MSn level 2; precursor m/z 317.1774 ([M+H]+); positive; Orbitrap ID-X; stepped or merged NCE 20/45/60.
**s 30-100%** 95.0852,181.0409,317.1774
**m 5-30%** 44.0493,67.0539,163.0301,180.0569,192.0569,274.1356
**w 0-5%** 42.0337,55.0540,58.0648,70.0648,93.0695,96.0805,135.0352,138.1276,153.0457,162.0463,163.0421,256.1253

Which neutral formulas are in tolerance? C17H21FN4O (+0.6 ppm), C19H25ClN2 (-1.6 ppm), C12H21F5N4 (+4.7 ppm); 12 CHNOPSFCl formulas within 5 ppm
Deduce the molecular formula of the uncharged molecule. C17H21FN4O
Candidate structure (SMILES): CN1CCC2(CCCN2C(=O)c2cc(F)cc3[nH]cnc23)CC1
